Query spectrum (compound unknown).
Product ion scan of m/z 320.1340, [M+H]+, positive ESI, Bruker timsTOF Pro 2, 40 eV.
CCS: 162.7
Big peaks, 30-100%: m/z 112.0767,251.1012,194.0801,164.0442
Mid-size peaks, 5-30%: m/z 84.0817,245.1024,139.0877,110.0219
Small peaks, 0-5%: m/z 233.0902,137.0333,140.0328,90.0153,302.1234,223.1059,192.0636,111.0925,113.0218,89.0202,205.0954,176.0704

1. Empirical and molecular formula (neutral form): C12H16F3N5O2
2. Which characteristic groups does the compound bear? amide; lactam; trifluoromethyl
3. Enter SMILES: CN1CCC(C)(C(=O)NCC(n2cncn2)C(F)(F)F)C1=O
4. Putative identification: 1,3-dimethyl-2-oxo-N-[3,3,3-trifluoro-2-(1H-1,2,4-triazol-1-yl)propyl]pyrrolidine-3-carboxamide
